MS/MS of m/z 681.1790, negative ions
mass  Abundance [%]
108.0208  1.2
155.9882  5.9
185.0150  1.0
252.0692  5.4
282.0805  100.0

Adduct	[2M-H]-
Neutral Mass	341.0933
Formula	C15H19NO6S
Precursor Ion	C30H37N2O12S2-
Smiles	CN(CC1=CCCOC1)S(=O)(=O)c1ccc(OCC(=O)O)cc1
Instrument	Bruker timsTOF Pro 2
Collision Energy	60 eV
Ccs	259.2
